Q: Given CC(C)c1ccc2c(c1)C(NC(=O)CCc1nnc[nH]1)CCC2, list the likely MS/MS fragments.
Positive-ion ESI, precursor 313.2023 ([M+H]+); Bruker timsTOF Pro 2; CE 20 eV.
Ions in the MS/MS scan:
124.051  26 / 131.087  7 / 141.078  34 / 173.133  100
CCS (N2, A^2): 187.0
